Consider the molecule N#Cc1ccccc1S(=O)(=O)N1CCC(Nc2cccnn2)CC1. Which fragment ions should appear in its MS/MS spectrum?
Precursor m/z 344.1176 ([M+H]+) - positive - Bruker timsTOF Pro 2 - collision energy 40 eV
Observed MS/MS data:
# +++ [30-100%]
165.996 [C7H4NO2S+] / 96.056 [C4H6N3+] / 195.023 / 102.034 [C7H4N+] / 249.070 [C12H13N2O2S+] / 183.023
# ++ [5-30%]
82.066 [C5H8N+] / 83.074 [C5H9N+] / 130.040 [C7H4N3+] / 221.039 [C10H9N2O2S+] / 150.001 [C7H4NOS+] / 344.118 [C16H18N5O2S+]
CCS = 172.8
